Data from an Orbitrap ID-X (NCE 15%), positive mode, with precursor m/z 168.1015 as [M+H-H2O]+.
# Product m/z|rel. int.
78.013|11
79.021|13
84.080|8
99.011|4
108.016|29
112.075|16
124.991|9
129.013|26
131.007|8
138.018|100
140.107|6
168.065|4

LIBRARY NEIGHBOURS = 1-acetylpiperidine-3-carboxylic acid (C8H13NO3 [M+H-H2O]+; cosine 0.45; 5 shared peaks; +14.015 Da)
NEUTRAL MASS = 185.1052
FORMULA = C9H15NO3
PRECURSOR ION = C9H14NO2+
